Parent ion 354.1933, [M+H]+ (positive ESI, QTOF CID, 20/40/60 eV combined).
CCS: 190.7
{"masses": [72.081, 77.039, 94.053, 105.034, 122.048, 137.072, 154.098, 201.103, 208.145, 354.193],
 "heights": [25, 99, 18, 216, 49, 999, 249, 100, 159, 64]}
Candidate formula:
C19H23N5O2
Candidate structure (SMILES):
CCC(C)(NC(=O)c1ccccc1)c1noc(-c2cc(C(C)C)[nH]n2)n1
